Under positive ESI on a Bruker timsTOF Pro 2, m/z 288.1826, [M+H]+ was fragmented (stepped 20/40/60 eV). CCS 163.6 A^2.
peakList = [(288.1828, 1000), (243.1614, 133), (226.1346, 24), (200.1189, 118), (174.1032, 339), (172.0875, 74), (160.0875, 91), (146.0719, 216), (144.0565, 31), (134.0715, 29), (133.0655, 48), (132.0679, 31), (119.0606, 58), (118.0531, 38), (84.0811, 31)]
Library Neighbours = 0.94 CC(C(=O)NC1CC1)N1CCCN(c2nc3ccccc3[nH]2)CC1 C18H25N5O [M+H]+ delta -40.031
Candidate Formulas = C15H21N5O (+2.5 ppm), C14H26ClN3O (-3.9 ppm), C14H25NO5 (+7.1 ppm); 10 CHNOPSFCl formulas within 10 ppm
Formula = C15H21N5O
Smiles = CC(C(N)=O)N1CCCN(c2nc3ccccc3[nH]2)CC1
